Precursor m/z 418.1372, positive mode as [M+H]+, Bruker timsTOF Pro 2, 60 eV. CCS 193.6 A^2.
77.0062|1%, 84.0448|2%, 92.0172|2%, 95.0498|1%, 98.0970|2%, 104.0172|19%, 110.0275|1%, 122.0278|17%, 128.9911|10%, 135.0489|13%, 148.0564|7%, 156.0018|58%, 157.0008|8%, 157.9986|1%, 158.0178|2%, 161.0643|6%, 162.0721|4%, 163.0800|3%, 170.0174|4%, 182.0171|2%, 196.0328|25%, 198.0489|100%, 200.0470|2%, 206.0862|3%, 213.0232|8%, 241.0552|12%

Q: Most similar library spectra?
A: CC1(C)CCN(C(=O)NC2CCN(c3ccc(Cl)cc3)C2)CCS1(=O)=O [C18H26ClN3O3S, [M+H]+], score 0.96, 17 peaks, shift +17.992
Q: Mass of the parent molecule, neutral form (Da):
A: 417.1289
Q: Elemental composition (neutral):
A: C18H25ClFN3O3S
Q: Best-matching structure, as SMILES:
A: N1(C(=O)NC2CCN(c3ccc(Cl)c(F)c3)C2)CCC(C)(C)S(=O)(=O)CC1
Q: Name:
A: N-[1-(4-chloro-3-fluorophenyl)pyrrolidin-3-yl]-7,7-dimethyl-1,1-dioxo-1lambda6,4-thiazepane-4-carboxamide
